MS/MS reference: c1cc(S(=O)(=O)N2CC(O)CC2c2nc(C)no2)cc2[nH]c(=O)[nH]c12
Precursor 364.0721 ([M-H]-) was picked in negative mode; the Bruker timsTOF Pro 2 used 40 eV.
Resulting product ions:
mz_array: [132.033,147.020,148.028,172.052,195.995,197.003,280.041,364.072]
intensity_array: [100,19,46,3,26,8,5,2]
CCS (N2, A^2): 176.2
